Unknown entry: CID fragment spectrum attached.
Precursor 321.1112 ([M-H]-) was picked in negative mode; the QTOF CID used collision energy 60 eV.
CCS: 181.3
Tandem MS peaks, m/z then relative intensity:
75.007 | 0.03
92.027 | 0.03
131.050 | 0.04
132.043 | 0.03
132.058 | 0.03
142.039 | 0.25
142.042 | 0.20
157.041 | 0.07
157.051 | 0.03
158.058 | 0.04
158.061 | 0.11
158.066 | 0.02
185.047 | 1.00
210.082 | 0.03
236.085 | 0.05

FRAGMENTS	236.085 C14H10N3O-; 185.047 C9H5N4O-; 142.042 C8H4N3-
FORMULA	C16H14N6O2
SMILES	NC(=O)Nc1cccc(C(=O)Nc2cccc(-c3nnc[nH]3)c2)c1
